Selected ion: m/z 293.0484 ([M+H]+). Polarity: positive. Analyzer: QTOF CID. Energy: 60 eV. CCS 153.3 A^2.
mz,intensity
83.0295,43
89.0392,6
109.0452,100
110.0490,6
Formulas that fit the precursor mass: C10H8F4N4S (+1.9 ppm), C16H9N2O2P (+3.3 ppm), C10H12O10 (-6.6 ppm), C13H13N2O2PS (-8.3 ppm); 63 CHNOPSFCl formulas within 10 ppm
Q: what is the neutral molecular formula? C10H8F4N4S
Main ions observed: 109.0452 C7H6F+, 89.0392 C7H5+
Which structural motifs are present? thioether; benzene ring; trifluoromethyl; aryl fluoride
SMILES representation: Fc1cccc(CSc2nnnn2CC(F)(F)F)c1
